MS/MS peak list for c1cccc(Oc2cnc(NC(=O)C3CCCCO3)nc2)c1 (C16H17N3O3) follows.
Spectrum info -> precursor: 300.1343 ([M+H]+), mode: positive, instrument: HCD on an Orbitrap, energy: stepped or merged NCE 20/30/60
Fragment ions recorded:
|| m/z || Int. || label ||
|| 85.065 || 100 || C5H9O+ ||
|| 300.135 || 86 || C16H18N3O3+ ||
|| 188.082 || 55 || C10H10N3O+ ||
|| 67.054 || 25 || C5H7+ ||
|| 57.070 || 19 || C4H9+ ||
|| 43.018 || 9 || C2H3O+ ||
|| 282.124 || 8 || C16H16N3O2+ ||
|| 146.060 || 5 ||  ||
|| 95.048 || 5 || C4H5N3+ ||
|| 41.038 || 4 || C3H5+ ||
|| 226.098 || 3 || C13H12N3O+ ||
|| 91.054 || 2 ||  ||
